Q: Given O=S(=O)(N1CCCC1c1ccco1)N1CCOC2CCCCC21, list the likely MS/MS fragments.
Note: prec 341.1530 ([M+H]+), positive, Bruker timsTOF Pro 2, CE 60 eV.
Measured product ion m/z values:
77.039; 100 | 79.054; 41 | 91.055; 59 | 93.070; 26 | 98.061; 51 | 103.055; 51 | 117.025; 40 | 136.076; 19
